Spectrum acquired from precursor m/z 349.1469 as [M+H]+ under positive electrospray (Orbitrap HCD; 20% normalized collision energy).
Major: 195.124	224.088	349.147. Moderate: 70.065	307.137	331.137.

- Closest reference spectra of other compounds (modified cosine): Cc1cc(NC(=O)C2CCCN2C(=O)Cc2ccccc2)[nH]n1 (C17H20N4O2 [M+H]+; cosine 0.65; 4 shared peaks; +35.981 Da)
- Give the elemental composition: C17H18F2N4O2
- Assign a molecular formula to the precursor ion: C17H19F2N4O2+
- Resolved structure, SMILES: CC(=O)Nc1cnn(C2CCN(C(=O)Cc3ccc(F)cc3F)C2)c1
